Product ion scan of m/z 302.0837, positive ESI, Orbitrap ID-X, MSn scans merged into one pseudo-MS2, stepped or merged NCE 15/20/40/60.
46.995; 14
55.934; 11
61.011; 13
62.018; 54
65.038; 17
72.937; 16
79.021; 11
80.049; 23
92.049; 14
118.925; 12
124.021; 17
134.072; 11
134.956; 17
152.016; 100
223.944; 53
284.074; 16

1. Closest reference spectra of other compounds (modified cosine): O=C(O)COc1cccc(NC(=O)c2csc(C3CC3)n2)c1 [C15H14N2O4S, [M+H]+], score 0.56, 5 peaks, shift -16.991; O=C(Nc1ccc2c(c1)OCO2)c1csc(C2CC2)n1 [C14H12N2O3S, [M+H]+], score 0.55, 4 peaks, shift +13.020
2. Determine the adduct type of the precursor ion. [M+H]+
3. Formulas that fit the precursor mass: C17H8FN5 (+0.2 ppm), C9H12FN7O2S (+2.3 ppm), C16H15NO3S (-2.8 ppm), C6H11ClF3N9 (-4.6 ppm); 22 CHNOPSFCl formulas within 5 ppm
4. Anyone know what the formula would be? C16H15NO3S
5. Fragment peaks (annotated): 284.074 C16H14NO2S+, 152.016 C7H6NOS+, 124.021 C6H6NS+, 65.038 C5H5+, 62.018 C2H6S+
6. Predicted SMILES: O(C)c1ccc(C2Sc3ccccc3NC(=O)C2O)cc1
